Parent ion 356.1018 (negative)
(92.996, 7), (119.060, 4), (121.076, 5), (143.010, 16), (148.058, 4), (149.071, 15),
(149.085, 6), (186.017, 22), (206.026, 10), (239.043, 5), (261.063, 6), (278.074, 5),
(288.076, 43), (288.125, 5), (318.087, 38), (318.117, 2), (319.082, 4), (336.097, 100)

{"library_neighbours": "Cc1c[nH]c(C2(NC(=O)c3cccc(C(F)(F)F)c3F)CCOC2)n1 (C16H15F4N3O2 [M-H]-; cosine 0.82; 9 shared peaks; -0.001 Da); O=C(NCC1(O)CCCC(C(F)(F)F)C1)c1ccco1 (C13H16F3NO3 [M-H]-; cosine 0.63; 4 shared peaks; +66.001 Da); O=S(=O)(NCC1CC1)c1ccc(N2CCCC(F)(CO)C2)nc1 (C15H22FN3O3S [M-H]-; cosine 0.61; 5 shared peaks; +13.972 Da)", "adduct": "[M-H]-", "formula": "C16H15F4N3O2", "smiles": "Cc1c[nH]c(C2(NC(=O)c3cc(C(F)(F)F)ccc3F)CCOC2)n1", "instrument": "Bruker timsTOF Pro 2", "collision_energy": "20/40/60 eV combined", "ccs": "183.5"}
